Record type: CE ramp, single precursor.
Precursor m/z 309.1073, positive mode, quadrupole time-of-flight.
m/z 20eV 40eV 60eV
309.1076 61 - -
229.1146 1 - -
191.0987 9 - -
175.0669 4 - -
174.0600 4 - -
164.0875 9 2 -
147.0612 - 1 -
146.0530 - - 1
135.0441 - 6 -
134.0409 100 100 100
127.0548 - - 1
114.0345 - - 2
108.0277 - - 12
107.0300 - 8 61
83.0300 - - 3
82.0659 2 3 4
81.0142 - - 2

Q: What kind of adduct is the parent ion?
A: [M+H]+
Q: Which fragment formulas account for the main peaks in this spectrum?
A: 134.0409 C8H5FN+; 107.0300 C7H4F+
Q: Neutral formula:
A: C15H17FN2O2S
Q: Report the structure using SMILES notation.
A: N#Cc1cc(F)ccc1CN(C1CC1)C1CCS(=O)(=O)C1
